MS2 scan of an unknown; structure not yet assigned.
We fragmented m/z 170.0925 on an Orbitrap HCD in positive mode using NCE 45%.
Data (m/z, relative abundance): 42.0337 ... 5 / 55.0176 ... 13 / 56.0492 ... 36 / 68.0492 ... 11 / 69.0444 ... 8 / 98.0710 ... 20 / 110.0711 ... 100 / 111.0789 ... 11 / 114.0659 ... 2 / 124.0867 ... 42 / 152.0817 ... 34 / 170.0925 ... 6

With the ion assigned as [M+H]+, the free molecule has mass 170.0925 - 1.0073 = 169.0852.
At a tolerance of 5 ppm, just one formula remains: C7H11N3O2, with +0.6 ppm error and an RDBE of 4.
Annotated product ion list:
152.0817 C7H10N3O+, loss of water (H2O)
124.0867 C6H10N3+, loss of formic acid (or H2O + CO) (CH2O2)
110.0711 C5H8N3+, loss of acetic acid (C2H4O2)
98.0710 C4H8N3+, loss of C3H4O2
55.0176 C3H3O+, loss of C4H9N3O
Everything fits Cc1nnc(CCC(=O)O)n1C, a C7H11N3O2 molecule.
